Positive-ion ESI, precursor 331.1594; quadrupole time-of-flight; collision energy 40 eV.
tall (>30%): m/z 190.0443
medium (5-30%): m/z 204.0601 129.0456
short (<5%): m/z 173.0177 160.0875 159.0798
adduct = [M+H]+
formula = C17H22N4OS
smiles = S(CC(=O)NC1CCCCC1)Cc1nc(N)c2ccccc2n1
